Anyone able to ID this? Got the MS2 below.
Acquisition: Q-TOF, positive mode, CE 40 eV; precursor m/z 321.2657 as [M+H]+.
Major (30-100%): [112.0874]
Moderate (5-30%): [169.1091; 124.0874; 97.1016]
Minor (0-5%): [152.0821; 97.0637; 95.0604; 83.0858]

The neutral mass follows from [M+H]+ as 321.2657 - 1.0073 = 320.2584 Da.
Entry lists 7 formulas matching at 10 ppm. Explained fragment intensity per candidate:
C15H33FN4O2 -1.0 ppm, 20%
C18H32N4O +2.5 ppm, 100%
C16H37N2O2P -2.6 ppm, 98%
C11H29FN10 +7.4 ppm, 75%
Tie-break: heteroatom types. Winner C18H32N4O (+2.5 ppm, RDBE 5); runner-up C16H37N2O2P needs more element kinds.
The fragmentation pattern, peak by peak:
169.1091 C7H13N4O+, loss of C11H20
124.0874 C6H10N3+, loss of C12H23NO
112.0874 C5H10N3+, loss of C13H23NO
97.1016 C7H13+, loss of C11H20N4O
Here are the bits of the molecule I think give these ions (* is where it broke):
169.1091 *NCC(=O)Nc1cc(C)nn1C
112.0874 *Nc1cc(C)nn1C
97.1016 *C1CCCCCC1
Confirmed: Cc1cc(NC(=O)CNC(C)(C)CC2CCCCCC2)n(C)n1 (C18H32N4O).
